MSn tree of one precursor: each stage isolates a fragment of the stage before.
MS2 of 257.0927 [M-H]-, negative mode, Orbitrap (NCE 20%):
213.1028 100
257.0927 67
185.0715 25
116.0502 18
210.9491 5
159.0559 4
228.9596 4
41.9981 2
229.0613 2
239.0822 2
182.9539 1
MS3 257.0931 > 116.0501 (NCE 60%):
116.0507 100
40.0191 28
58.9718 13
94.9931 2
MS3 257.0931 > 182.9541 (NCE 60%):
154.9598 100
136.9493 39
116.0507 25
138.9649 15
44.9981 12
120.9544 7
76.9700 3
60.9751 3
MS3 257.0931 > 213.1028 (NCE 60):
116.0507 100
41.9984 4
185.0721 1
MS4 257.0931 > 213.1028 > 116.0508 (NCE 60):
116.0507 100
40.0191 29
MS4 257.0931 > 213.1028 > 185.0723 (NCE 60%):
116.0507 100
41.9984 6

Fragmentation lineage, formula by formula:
C14H13N2O3- -(C6H7NO3)-> C8H6N-
C14H13N2O3- -(CO2)-> C13H13N2O- -(C5H7NO)-> C8H6N-
C14H13N2O3- -(CO2)-> C13H13N2O- -(C2H4)-> C11H9N2O-
{"formula": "C14H14N2O3", "smiles": "O=C(NC1(C(=O)O)CCC1)c1cc2ccccc2[nH]1", "name": "1-(1H-indole-2-amido)cyclobutane-1-carboxylic acid"}
